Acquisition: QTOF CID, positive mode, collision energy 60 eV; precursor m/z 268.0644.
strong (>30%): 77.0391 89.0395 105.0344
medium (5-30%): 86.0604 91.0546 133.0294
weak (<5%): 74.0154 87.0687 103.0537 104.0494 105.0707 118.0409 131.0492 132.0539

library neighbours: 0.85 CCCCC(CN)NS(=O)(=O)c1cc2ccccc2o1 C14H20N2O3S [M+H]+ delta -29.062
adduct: [M+H]+
neutral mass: 267.0565
candidate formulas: C11H11FN3O2P (-0.6 ppm), C12H13NO4S (+2.2 ppm), C13H14FNS2 (+7.3 ppm), C11H16Cl2FNO (-8.1 ppm), C12H14ClN3S (-9.6 ppm); 26 CHNOPSFCl formulas within 10 ppm
formula: C12H13NO4S
fragments: 91.0546 C7H7+; 89.0395 C7H5+; 86.0604 C4H8NO+; 77.0391 C6H5+
diagnostic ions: 77.0391 = phenyl
rdbe: 7
smiles: O=S(=O)(c1cc2ccccc2o1)N1CCOCC1
